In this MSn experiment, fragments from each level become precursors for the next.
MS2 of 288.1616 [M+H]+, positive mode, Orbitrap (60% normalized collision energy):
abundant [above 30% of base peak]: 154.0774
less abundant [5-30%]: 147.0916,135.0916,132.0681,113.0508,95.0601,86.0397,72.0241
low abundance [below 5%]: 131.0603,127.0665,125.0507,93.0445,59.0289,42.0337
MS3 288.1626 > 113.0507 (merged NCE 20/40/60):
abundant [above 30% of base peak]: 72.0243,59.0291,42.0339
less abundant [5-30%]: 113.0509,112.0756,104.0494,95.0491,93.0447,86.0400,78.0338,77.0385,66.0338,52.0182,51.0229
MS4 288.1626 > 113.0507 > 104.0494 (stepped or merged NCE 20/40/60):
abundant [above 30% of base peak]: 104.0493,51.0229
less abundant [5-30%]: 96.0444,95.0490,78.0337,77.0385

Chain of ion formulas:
C15H19FN5+ -(C10H13N3)-> C5H6FN2+
1. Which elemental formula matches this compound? C15H18FN5
2. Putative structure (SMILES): Cc1cc(C)nc(C2CN(c3nc(C)nc(C)c3F)C2)n1
